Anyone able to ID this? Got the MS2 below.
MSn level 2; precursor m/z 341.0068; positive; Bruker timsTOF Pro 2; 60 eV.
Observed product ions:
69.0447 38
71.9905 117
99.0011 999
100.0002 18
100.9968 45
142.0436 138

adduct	[M+H]+
precursor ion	C12H14BrN4OS+
fragments	142.0436 C5H8N3S+, 99.0011 C3H3N2S+, 69.0447 C3H5N2+
formula	C12H13BrN4OS
rdbe	8
smiles	Cc1nnc(N(C)CC(=O)Nc2ccccc2Br)s1
